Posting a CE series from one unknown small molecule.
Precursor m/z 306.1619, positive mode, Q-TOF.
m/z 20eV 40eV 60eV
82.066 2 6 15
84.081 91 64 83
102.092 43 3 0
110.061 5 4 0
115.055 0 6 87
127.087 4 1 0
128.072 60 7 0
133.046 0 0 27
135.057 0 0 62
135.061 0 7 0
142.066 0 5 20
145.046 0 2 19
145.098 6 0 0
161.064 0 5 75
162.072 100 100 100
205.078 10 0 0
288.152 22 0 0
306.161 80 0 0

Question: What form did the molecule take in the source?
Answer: [M+H]+
Question: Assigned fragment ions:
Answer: 288.152 C16H19FN3O+, 205.078 C11H10FN2O+, 162.072 C10H9FN+, 161.064 C10H8FN+, 145.046 C10H6F+, 133.046 C9H6F+, 128.072 C6H10NO2+, 102.092 C5H12NO+
Question: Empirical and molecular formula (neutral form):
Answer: C16H20FN3O2
Question: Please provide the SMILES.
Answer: CC1(O)CCN(C(=O)NCCc2c[nH]c3cc(F)ccc23)C1
